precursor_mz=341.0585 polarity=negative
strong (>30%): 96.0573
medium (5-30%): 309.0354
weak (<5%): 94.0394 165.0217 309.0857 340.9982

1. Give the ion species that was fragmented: [M-H]-
2. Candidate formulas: C11H16ClF5O4 (+0.1 ppm), C14H16Cl2N4O2 (+2.2 ppm), C15H16FO6P (-3.1 ppm), C15H16F2N2OS2 (-4.2 ppm); 117 CHNOPSFCl formulas within 10 ppm
3. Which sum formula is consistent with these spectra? C14H16Cl2N4O2
4. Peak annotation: 96.0573 C4H6N3-, 94.0394 C4H4N3-
5. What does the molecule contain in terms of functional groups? ester; methoxy; tertiary amine; benzene ring; aryl chloride
6. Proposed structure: COC(=O)C(c1ccc(Cl)c(Cl)c1)N(C)Cc1ncnn1C
7. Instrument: Bruker timsTOF Pro 2
8. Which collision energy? 20/40/60 eV combined
9. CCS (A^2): 174.2
